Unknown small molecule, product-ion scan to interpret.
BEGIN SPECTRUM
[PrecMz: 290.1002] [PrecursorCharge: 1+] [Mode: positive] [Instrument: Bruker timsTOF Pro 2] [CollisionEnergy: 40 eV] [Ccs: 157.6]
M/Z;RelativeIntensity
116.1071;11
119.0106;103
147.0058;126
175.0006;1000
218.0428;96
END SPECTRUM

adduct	[M+H]+
neutral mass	289.0926
precursor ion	C13H15F3NO3+
fragments	218.0428 C9H7F3NO2+; 175.0006 C7H2F3O2+; 147.0058 C6H2F3O+; 119.0106 C5H2F3+
formula	C13H14F3NO3
rdbe	6
groups	amide, phenol, benzene ring, aryl fluoride
smiles	O=C(c1cc(F)c(F)c(O)c1F)N1CCOCCC1C
